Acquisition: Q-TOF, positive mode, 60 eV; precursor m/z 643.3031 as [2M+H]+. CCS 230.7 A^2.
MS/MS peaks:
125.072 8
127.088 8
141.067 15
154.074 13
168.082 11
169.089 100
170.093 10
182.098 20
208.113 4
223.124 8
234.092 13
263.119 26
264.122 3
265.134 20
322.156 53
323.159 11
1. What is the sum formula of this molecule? C19H19N3O2
2. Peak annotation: 322.156 C19H20N3O2+, 182.098 C13H12N+, 169.089 C12H11N+
3. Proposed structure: c1ccccc1-c1ccc(NCc2cc(=O)n(C)c(=O)n2C)cc1
